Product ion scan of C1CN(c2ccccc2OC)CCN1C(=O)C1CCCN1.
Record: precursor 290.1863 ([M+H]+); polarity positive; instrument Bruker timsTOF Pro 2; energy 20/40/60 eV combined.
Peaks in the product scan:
strong (>30%): 193.1345 [C11H17N2O+] 290.1874 [C16H24N3O2+]
medium (5-30%): 70.0669 [C4H8N+] 120.0454 [C7H6NO+] 150.0924 [C9H12NO+]
weak (<5%): 118.0663 [C8H8N+]
CCS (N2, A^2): 175.8
